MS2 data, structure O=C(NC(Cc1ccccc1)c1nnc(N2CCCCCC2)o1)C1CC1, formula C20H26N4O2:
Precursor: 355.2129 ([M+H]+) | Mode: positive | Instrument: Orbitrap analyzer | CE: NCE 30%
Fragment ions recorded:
69.0334	26
98.0965	3
100.1121	3
120.0807	41
126.0912	23
143.1179	25
166.0977	7
168.1132	46
188.1071	17
270.1600	100
287.1867	14
355.2123	11
